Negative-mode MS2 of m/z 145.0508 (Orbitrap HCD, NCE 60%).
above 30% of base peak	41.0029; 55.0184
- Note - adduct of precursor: [M-H]-
- Write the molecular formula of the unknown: C6H10O4
- Report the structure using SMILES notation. CC(CCC(=O)O)C(=O)O
- Can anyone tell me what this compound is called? 2-METHYLGLUTARIC ACID
